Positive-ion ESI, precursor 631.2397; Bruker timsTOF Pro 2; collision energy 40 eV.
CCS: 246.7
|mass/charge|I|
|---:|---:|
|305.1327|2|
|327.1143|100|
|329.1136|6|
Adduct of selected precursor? [2M+Na]+. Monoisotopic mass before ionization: 304.1245. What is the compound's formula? C16H20N2O2S.
